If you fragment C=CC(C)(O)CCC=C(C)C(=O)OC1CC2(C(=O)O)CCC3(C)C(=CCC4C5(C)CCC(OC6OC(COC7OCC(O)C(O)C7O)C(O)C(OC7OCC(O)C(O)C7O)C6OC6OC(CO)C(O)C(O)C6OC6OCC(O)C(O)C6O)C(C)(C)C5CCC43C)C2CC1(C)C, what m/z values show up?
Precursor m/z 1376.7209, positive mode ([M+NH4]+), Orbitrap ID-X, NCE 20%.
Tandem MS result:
295.103, 1.00 (C11H19O9+); 265.092, 0.63 (C10H17O8+); 437.342, 0.48; 97.028, 0.36 (C5H5O2+); 115.039, 0.34 (C5H7O3+); 229.071, 0.30 (C10H13O6+); 259.081, 0.26 (C11H15O7+); 211.061, 0.24; 191.180, 0.18; 167.107, 0.17 (C10H15O2+)
